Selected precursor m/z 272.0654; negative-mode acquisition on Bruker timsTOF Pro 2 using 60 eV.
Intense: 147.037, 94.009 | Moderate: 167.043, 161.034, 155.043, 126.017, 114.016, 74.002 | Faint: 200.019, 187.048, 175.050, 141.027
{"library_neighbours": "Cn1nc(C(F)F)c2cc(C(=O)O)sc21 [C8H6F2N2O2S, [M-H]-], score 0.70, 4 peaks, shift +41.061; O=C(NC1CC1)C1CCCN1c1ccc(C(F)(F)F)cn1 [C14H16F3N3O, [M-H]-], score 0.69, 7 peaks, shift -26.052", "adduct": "[M-H]-", "candidate_formulas": "C11H10F3N3O2 (+0.6 ppm), C9H15N5OS2 (+3.2 ppm), C14H12FN3S (-3.4 ppm), C6H11ClF3N7 (+3.7 ppm), C14H9F2N3O (+4.8 ppm); 30 CHNOPSFCl formulas within 10 ppm", "formula": "C11H10F3N3O2", "smiles": "CN1C(=O)CC(Nc2ccc(C(F)(F)F)cn2)C1=O"}
